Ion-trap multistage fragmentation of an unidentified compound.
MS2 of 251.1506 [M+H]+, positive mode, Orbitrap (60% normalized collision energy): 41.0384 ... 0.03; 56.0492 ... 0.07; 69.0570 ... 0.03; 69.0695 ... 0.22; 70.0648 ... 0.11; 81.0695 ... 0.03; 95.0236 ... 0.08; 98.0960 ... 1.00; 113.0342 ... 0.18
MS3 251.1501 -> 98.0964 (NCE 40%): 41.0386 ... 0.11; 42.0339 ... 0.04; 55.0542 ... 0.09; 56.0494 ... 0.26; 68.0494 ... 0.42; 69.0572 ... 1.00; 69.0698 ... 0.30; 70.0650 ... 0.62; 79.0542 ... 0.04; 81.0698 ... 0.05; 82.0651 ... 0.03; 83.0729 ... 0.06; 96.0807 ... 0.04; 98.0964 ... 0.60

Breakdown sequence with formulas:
C12H19N4O2+ -(C6H7N3O2)-> C6H12N+
1. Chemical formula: C12H18N4O2
2. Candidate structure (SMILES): C(C)(=O)N1CCC(NC(=O)c2cnc[nH]2)C(C)C1
